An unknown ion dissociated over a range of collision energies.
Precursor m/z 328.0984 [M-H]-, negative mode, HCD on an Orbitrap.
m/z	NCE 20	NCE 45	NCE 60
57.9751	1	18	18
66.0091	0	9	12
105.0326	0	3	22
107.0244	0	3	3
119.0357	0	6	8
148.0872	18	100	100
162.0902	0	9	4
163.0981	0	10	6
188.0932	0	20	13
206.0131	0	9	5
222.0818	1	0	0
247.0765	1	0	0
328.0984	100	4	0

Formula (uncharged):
C14H15N7OS
Inferred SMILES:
Cc1cc(-c2nn3c(-c4cc(CC(C)C)[nH]n4)nnc3s2)no1
